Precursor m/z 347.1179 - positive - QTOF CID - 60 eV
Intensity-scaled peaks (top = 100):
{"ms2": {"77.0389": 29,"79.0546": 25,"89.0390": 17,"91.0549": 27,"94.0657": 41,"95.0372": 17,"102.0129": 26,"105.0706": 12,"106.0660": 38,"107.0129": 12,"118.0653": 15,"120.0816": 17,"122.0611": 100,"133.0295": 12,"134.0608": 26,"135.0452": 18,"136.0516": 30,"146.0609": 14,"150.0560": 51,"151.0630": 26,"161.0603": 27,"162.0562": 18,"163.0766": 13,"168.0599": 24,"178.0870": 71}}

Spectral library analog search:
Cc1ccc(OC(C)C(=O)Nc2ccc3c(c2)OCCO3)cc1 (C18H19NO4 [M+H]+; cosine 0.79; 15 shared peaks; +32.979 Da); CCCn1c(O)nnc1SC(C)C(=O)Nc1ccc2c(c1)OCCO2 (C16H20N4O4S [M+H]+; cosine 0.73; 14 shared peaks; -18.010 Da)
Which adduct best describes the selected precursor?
[M+H]+
Which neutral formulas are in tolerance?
C16H18N4O3S (+1.9 ppm), C13H16F6N2O2 (-2.8 ppm), C12H18N4O8 (-5.3 ppm), C15H21Cl2FN4 (-6.1 ppm), C12H24ClFN2O4S (-6.7 ppm); 90 CHNOPSFCl formulas within 10 ppm
From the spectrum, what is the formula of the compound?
C16H18N4O3S
Key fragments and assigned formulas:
178.0870 C10H12NO2+; 150.0560 C8H8NO2+; 122.0611 C7H8NO+; 106.0660 C7H8N+; 94.0657 C6H8N+
Which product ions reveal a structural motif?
77.0389 = phenyl
Structure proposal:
CC(Sc1nncn1C1CC1)C(=O)Nc1ccc2c(c1)OCCO2
